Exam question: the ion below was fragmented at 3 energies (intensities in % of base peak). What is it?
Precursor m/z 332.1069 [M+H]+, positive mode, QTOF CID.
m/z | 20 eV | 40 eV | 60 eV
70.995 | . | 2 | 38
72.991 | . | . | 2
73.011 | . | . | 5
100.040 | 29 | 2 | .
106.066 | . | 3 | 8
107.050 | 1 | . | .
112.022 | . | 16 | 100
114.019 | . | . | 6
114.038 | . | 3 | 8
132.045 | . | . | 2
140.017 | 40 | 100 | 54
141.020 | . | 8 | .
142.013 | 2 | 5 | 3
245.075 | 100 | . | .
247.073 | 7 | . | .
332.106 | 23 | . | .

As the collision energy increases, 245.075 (C13H13N2OS+) gives way to 112.022 (C5H6NS+) as the dominant ion.
Fragments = 245.075 C13H13N2OS+, 140.017 C6H6NOS+, 112.022 C5H6NS+, 100.040 C4H6NO2+
Formula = C16H17N3O3S
Smiles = Cc1nc(C)c(C(=O)Nc2ccc(CN3CCOC3=O)cc2)s1
